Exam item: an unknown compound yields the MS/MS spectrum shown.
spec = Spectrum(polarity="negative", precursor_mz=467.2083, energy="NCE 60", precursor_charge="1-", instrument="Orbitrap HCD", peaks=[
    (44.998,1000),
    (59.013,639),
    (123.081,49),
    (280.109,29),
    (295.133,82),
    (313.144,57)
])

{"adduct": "[M+HCOO]-", "precursor_ion": "C24H32FO8-", "formula": "C23H31FO6", "class": "Pregnane steroids", "groups": "ester; ketone; alcohol; steroid-type tetracycle", "name": "Fludrocortisone acetate", "smiles": "CC(=O)OCC(=O)C1(O)CCC2C3CCC4=CC(=O)CCC4(C)C3(F)C(O)CC21C"}
